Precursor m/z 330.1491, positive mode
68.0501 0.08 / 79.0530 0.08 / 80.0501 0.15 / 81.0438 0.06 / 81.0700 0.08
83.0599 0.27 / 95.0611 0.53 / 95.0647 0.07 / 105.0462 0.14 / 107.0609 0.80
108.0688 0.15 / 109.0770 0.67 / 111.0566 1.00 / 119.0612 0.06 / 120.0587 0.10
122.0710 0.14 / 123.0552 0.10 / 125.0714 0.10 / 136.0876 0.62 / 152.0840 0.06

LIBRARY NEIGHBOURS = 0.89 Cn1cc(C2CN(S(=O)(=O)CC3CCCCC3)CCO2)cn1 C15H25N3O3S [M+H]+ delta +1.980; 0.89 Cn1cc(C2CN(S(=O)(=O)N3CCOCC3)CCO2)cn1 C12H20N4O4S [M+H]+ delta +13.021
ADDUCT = [M+H]+
FORMULA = C14H23N3O4S
GROUPS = sulfonamide; morpholine; pyrazole
SMILES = Cn1cc(C2CN(S(=O)(=O)CC3CCOCC3)CCO2)cn1
INSTRUMENT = Bruker timsTOF Pro 2
COLLISION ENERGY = 60 eV
CCS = 180.2
